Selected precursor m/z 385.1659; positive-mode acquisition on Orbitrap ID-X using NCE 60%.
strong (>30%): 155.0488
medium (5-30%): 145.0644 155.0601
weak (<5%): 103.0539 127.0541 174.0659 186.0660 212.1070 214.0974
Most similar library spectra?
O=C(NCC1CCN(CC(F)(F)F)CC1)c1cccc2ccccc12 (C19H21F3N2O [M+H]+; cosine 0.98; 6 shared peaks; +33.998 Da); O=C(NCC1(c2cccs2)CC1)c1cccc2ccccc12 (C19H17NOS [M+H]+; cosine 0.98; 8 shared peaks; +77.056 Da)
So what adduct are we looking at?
[M+H]+
Monoisotopic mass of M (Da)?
384.1586
Which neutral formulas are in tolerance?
C23H20N4O2 (0.0 ppm), C14H26ClF5N2O2 (-4.4 ppm), C17H31Cl2FN2S (+4.5 ppm); 51 CHNOPSFCl formulas within 5 ppm
Molecular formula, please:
C23H20N4O2
Ion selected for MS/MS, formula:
C23H21N4O2+
What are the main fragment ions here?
155.0488 C11H7O+
Unsaturation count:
16
Predicted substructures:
amide; benzene ring; pyridine
Elucidated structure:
c1cc(-c2ccc(=O)n(CCCNC(=O)c3ccc4ccccc4c3)n2)ccn1
